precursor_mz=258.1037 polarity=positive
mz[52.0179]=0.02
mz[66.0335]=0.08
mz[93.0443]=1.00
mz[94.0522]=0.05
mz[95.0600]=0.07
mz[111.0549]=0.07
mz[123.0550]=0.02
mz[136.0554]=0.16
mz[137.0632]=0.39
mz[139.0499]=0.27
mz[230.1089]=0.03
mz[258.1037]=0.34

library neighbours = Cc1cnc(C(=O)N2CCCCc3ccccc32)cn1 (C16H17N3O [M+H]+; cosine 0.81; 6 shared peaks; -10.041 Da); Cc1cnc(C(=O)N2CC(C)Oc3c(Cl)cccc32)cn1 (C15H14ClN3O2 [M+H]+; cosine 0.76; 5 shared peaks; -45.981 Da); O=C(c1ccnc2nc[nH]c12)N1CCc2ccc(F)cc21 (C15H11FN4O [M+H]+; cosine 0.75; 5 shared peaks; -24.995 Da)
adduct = [M+H]+
candidate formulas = C14H12FN3O (-0.1 ppm), C16H16ClN (-2.7 ppm), C17H11N3 (+4.4 ppm), C11H13F2N3O2 (-4.5 ppm); 9 CHNOPSFCl formulas within 5 ppm
formula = C14H12FN3O
fragments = 230.1089 C13H13FN3+; 137.0632 C8H8FN+; 136.0554 C8H7FN+; 95.0600 C5H7N2+; 94.0522 C5H6N2+; 93.0443 C5H5N2+
neutral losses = CO (carbon monoxide) to 230.1089
groups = amide; benzene ring; pyrimidine; aryl fluoride
smiles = n1cnc(C(=O)N2CCc3cc(F)ccc32)cc1C
instrument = Orbitrap ID-X
collision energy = NCE 30%
